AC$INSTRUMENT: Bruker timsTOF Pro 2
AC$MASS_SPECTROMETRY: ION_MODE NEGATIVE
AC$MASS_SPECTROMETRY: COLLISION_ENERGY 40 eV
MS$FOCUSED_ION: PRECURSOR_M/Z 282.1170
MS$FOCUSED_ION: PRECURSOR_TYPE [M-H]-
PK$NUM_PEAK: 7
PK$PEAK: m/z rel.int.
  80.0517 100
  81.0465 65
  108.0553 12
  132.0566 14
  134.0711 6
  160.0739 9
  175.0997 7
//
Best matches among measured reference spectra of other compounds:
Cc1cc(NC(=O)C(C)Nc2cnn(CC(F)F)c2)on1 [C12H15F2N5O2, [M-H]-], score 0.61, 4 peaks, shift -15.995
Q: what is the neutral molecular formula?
C12H15F2N5O
What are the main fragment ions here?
134.0711 C7H8N3-, 132.0566 C7H6N3-, 108.0553 C5H6N3-
What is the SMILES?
Cc1nn(C)c(-n2ccnc2C)c1C(=O)NCC(F)F
